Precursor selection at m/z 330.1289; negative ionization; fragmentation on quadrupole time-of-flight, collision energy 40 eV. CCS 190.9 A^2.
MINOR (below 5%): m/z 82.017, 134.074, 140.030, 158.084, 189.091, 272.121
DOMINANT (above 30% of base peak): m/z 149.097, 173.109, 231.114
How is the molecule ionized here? [M-H]-
State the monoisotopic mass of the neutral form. 331.1354
Determine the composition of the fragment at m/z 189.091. C12H13O2-
Which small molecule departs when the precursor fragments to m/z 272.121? C2H2O2
Deduce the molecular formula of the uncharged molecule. C17H21N3O2S
Which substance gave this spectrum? N-(5-cyclopropyl-1,3,4-thiadiazol-2-yl)-2-[5-methyl-2-(propan-2-yl)phenoxy]acetamide
Best-matching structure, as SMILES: Cc1ccc(C(C)C)c(OCC(=O)Nc2nnc(C3CC3)s2)c1
